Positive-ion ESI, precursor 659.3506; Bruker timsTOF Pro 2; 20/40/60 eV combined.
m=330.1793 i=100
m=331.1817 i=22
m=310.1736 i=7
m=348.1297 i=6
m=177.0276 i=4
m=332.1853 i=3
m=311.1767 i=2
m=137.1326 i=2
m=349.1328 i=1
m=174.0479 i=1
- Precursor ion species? [2M+H]+
- Which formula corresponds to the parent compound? C16H22F3N3O
- formula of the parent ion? C32H45F6N6O2+
- Which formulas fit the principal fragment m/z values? 330.1793 C16H23F3N3O+; 177.0276 C6H4F3N2O+
- Translate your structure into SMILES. Cn1ncc(C(=O)N2CC3(C)CC2CC(C)(C)C3)c1C(F)(F)F
